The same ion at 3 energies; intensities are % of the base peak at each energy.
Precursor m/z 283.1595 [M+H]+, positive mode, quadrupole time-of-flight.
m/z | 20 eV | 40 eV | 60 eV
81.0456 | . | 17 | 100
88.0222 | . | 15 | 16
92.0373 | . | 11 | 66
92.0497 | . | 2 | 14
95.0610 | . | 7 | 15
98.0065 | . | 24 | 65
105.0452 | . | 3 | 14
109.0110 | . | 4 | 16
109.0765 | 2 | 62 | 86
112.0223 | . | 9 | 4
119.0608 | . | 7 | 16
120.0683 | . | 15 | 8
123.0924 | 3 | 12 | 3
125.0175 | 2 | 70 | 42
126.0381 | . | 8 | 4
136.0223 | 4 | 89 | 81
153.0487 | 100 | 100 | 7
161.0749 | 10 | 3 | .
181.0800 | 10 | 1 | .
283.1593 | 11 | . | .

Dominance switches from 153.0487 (C7H9N2S+) to 81.0456 (C4H5N2+) across the collision energy range.
fragments: 161.0749 C6H13N2OS+; 153.0487 C7H9N2S+; 136.0223 C7H6NS+; 125.0175 C5H5N2S+; 123.0924 C7H11N2+; 120.0683 C7H8N2+; 119.0608 C7H7N2+; 109.0765 C6H9N2+
formula: C13H22N4OS
smiles: CCn1cc(C2CSCCN2CC(=O)N(C)C)cn1
